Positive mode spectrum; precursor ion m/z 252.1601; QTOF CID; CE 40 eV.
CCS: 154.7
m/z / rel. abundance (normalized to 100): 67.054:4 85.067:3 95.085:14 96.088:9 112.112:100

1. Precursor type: [M+H-CH3OH]+
2. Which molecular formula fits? C15H25NO4
3. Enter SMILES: C1CC(C(=O)NC2(C(=O)OC)CCCCCC2)CCO1
